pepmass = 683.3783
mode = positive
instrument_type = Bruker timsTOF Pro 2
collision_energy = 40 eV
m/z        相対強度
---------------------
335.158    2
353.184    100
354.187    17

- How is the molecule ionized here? [2M+Na]+
- Molecular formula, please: C19H26N2O3
- Peak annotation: 353.184 C19H26N2NaO3+
- How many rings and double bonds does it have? 8
